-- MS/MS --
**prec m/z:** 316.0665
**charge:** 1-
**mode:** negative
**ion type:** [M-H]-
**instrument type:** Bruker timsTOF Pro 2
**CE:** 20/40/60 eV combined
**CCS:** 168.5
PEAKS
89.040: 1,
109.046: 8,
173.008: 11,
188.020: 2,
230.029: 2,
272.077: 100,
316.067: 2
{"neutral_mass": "317.0733", "precursor_ion": "C13H15FNO5S-", "formula": "C13H16FNO5S", "groups": "carboxylic acid, sulfonamide, benzene ring, morpholine, aryl fluoride", "smiles": "Cc1ccc(S(=O)(=O)N2CCOCC2CC(=O)O)cc1F"}
